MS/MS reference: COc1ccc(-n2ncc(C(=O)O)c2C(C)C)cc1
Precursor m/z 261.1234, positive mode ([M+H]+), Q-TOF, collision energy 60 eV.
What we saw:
#1 Mz 77.0392 Int 100
#2 Mz 104.0496 Int 72
#3 Mz 105.0571 Int 52
#4 Mz 117.0576 Int 50
#5 Mz 121.0654 Int 49
#6 Mz 146.0602 Int 50
#7 Mz 158.0482 Int 93
